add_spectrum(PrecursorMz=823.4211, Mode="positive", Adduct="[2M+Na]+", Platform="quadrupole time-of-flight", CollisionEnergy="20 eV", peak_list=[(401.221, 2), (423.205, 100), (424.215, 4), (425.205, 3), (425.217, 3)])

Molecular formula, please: C26H28N2O2
Interpreted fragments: 423.205 C26H28N2NaO2+
